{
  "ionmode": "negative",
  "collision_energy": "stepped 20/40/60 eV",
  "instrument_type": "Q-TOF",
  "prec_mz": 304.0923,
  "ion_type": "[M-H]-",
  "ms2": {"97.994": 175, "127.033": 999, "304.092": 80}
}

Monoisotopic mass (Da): 305.0998
Possible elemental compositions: C15H16FN3OS (-0.8 ppm), C8H20ClN3O7 (+2.0 ppm), C10H19N5O2S2 (+5.1 ppm); 43 CHNOPSFCl formulas within 10 ppm
Assigned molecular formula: C15H16FN3OS
Product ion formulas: 127.033 C5H7N2S-, 97.994 C3H2N2S-
What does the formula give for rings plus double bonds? 9
Structure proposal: O=C(Nc1ncc(CC)s1)NC1CCc2cc(F)ccc21
